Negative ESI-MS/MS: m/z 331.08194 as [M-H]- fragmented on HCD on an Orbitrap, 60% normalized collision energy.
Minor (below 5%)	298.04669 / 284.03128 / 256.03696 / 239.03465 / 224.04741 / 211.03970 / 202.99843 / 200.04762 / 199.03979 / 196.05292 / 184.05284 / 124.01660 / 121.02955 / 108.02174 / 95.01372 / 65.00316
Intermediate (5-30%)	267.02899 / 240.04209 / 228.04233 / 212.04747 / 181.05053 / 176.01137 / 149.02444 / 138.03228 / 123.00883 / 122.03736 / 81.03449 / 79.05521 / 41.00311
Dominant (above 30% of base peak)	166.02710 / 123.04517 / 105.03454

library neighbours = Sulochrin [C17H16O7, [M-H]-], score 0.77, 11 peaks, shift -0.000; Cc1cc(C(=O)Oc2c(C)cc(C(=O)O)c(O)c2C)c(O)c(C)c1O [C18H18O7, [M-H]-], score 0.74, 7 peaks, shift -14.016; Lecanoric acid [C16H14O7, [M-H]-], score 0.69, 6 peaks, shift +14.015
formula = C17H16O7
precursor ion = C17H15O7-
class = Benzene and substituted derivatives / Benzophenones
np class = Polyketides; Aromatic polyketides
groups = ester; ketone; phenol; methoxy; benzene ring
smiles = COC(=O)c1cc(OC)cc(O)c1C(=O)c1c(O)cc(C)cc1O
name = Isosulochrin
main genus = Pestalotiopsis
